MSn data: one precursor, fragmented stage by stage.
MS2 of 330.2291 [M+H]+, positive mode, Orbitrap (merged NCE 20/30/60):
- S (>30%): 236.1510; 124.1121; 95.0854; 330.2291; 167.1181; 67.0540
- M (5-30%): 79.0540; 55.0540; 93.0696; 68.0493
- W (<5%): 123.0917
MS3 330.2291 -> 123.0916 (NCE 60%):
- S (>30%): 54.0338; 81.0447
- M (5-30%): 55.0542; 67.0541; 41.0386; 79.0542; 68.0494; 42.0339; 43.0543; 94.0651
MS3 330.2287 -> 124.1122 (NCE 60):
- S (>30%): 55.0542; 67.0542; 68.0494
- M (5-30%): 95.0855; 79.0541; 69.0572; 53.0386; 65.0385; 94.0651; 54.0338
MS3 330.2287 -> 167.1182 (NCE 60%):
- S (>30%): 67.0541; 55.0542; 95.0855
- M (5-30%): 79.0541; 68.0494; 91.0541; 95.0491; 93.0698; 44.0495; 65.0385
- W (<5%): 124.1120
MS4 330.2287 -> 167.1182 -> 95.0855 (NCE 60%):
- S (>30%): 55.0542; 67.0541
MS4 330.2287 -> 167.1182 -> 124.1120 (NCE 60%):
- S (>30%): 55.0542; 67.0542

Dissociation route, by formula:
C18H28N5O+ -(C11H17N3O)-> C7H11N2+
C18H28N5O+ -(C10H14N4O)-> C8H14N+
C18H28N5O+ -(C9H13N3)-> C9H15N2O+ -(C2H4N2O)-> C7H11+
C18H28N5O+ -(C9H13N3)-> C9H15N2O+ -(CHNO)-> C8H14N+
Question: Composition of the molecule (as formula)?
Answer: C18H27N5O
Question: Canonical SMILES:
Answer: O=C(NC1CCCC12CC2)N1CC(Cn2cnnc2)C2(CCC2)C1
